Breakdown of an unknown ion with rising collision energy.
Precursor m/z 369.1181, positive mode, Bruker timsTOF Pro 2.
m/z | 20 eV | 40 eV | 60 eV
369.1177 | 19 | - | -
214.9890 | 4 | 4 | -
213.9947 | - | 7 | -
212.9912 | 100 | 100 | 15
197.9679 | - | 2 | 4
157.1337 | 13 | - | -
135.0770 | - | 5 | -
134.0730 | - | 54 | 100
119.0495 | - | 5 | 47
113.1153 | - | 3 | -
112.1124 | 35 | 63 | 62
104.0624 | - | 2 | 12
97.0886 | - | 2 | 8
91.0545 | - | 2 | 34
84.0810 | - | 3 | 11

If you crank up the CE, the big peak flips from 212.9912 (C9H10BrO+) to 134.0730 (C9H10O+).
What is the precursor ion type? [M+H]+. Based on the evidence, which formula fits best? C17H25BrN2O2. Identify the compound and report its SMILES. COc1ccc(C(C)NC(=O)C2NCCCC2(C)C)cc1Br.
